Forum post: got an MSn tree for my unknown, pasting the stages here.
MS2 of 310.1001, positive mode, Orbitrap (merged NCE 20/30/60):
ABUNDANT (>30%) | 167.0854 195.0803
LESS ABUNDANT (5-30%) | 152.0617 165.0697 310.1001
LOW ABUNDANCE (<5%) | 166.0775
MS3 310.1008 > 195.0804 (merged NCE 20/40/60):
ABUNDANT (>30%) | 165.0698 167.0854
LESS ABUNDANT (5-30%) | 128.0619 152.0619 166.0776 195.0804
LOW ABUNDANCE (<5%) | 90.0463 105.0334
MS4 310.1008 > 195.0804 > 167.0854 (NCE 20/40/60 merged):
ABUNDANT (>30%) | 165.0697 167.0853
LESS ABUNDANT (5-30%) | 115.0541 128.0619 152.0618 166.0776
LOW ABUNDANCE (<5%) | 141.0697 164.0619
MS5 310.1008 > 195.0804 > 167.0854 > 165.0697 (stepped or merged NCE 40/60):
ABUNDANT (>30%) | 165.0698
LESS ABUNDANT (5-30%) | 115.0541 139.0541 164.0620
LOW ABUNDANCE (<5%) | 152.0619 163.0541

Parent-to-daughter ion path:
C17H16N3OS+ -(C3H5N3S)-> C14H11O+ -(CO)-> C13H11+ -(H2)-> C13H9+
adduct: [M+H]+
formula: C17H15N3OS
smiles: Cn1cnnc1SCc1ccc(C(=O)c2ccccc2)cc1
